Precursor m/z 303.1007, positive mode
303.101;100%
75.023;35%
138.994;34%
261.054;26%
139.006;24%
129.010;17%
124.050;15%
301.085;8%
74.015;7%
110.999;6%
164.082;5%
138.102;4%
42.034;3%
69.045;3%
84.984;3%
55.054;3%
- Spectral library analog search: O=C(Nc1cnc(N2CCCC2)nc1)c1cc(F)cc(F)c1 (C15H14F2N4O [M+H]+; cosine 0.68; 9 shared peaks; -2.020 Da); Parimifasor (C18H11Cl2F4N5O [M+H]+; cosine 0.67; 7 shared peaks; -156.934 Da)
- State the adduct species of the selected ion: [M+H]+
- Formulas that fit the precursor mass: C15H15ClN4O (-0.1 ppm), C11H24FO2PS2 (-1.7 ppm), C7H19ClN6O3S (+2.1 ppm), C11H16FN4O3P (-3.2 ppm); 26 CHNOPSFCl formulas within 5 ppm
- Molecular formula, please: C15H15ClN4O
- Assign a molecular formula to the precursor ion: C15H16ClN4O+
- Chemical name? 3-CHLORO-N-[2-(PYRROLIDIN-1-YL)PYRIMIDIN-5-YL]BENZAMIDE
- Molecular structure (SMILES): O=C(Nc1cnc(N2CCCC2)nc1)c1cccc(Cl)c1
- Instrument: Orbitrap ID-X, MSn scans merged into one pseudo-MS2
- Collision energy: stepped or merged NCE 20/40/60
